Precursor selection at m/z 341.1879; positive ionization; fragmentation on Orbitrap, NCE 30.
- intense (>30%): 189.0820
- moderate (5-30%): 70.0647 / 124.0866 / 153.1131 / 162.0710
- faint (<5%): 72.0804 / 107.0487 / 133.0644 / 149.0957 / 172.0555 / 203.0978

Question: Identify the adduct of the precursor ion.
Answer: [M+H]+
Question: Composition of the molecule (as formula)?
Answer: C18H21FN6
Question: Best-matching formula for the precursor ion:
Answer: C18H22FN6+
Question: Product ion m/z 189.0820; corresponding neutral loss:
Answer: C7H12N4
Question: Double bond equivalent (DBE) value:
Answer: 11
Question: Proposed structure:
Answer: CCn1nc(C)c(CN2CCc3[nH]cnc3C2c2ccc(F)cc2)n1
